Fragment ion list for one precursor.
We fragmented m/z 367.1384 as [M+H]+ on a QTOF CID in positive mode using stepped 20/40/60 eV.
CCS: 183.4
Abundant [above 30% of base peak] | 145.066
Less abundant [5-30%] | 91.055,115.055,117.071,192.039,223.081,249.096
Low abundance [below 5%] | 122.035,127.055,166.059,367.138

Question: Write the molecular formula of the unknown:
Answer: C17H17F3N4O2
Question: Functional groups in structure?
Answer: urea, benzene ring, furan, pyrazole, trifluoromethyl
Question: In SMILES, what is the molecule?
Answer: CC(c1cc2ccccc2o1)N(C)C(=O)Nc1cnn(CC(F)(F)F)c1
